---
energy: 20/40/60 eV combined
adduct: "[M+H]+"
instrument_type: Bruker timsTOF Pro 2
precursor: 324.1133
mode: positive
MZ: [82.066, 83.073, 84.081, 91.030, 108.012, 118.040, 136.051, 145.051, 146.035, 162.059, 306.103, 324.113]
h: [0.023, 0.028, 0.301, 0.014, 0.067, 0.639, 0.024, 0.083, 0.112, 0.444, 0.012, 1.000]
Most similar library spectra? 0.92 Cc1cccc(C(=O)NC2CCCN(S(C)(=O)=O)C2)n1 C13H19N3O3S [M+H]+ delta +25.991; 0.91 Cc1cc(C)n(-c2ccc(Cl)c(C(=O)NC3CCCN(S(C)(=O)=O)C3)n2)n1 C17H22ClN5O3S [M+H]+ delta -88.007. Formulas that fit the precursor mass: C10H18FN5O4S (-1.0 ppm), C13H17N5O3S (+2.5 ppm), C10H13N9O4 (-9.4 ppm); 56 CHNOPSFCl formulas within 10 ppm. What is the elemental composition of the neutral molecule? C13H17N5O3S. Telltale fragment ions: 84.081 = tetrahydropyridinium (piperidine type). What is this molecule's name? N-(1-methanesulfonylpiperidin-3-yl)-3H-imidazo[4,5-b]pyridine-5-carboxamide. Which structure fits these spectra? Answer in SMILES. CS(=O)(=O)N1CCCC(NC(=O)c2ccc3nc[nH]c3n2)C1.
